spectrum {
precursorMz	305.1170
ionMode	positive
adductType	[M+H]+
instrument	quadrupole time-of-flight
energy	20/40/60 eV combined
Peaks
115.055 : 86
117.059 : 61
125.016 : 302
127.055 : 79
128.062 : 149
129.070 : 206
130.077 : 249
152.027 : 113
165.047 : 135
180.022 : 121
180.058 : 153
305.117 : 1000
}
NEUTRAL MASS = 304.1091
PRECURSOR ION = C15H18ClN4O+
FRAGMENTS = 180.058 C10H11ClN+, 130.077 C10H10+, 129.070 C10H9+, 128.062 C10H8+, 125.016 C7H6Cl+
DIAGNOSTIC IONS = 125.016 = chlorobenzyl
FORMULA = C15H17ClN4O
RDBE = 9
GROUPS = amide, benzene ring, pyrrolidine, aryl chloride
SMILES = CCn1nncc1C(=O)N1CCCC1c1ccccc1Cl
